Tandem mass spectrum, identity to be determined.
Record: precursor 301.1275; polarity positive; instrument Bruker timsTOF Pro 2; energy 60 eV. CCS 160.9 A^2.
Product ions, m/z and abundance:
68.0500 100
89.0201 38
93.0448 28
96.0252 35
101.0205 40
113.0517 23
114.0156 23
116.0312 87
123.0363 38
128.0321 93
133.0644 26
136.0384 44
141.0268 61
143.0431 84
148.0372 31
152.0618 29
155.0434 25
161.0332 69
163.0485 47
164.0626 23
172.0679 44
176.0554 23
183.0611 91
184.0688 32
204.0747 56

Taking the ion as [M+H]+, the neutral mass is 301.1275 - 1.0073 = 300.1202 Da.
Q: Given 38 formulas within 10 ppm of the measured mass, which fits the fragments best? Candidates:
C13H15F3N4O +1.4 ppm, 84%
C11H20N6S2 +3.8 ppm, 74%
C13H18F2N4S -6.0 ppm, 83%
Fragment-based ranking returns C13H15F3N4O; error = +1.4 ppm, RDBE = 7.
What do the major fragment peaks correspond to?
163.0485 C6H6F3N2+, loss of C7H10N2O
161.0332 C6H4F3N2+, loss of C7H12N2O
152.0618 C7H7FN3+, loss of C6H9F2NO
93.0448 C5H5N2+, loss of C8H11F3N2O
68.0500 C4H6N+, loss of C9H10F3N3O
Rough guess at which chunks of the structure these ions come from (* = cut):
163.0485 *c1nc(C)cc(C(F)(F)F)n1
161.0332 *c1nc(C)cc(C(F)(F)F)n1
93.0448 *c1cc(C)nc(*)n1
Final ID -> Cc1cc(C(F)(F)F)nc(N(C)Cc2c(C)noc2C)n1 | C13H15F3N4O
